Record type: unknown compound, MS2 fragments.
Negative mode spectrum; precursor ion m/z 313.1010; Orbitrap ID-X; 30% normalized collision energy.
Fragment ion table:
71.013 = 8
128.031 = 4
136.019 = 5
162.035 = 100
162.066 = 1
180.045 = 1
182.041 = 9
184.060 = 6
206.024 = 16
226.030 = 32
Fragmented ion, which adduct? [M-H]-
Mass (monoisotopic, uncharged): 314.1078
Can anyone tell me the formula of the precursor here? C14H15F2N2O4-
What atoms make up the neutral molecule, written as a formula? C14H16F2N2O4
What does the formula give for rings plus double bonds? 7
What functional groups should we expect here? carboxylic acid; amide; tertiary amine; benzene ring; morpholine; aryl fluoride
Translate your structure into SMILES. O=C(CC(C(=O)O)N1CCOCC1)Nc1ccc(F)cc1F
